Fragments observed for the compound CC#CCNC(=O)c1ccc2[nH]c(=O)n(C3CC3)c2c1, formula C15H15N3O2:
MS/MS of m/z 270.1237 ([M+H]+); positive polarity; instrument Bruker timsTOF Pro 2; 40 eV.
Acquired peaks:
s [> 30 %]	173.0715 [C10H9N2O+] 201.0668 [C11H9N2O2+]
m [5–30 %]	103.0544 118.0654 119.0606 [C7H7N2+] 130.0531 [C8H6N2+] 130.0657 131.0686 134.0477 [C7H6N2O+] 145.0767 [C9H9N2+] 158.0480 [C9H6N2O+] 160.0277 [C8H4N2O2+]
